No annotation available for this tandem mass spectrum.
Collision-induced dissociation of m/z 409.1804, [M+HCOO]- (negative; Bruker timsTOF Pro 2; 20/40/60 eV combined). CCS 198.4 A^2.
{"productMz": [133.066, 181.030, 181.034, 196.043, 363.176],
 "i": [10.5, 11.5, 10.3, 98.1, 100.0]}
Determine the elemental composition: C19H28N2O3S. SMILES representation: CC(C)(C)NC(=O)C1CCN(S(=O)(=O)c2ccc3c(c2)CCC3)CC1.
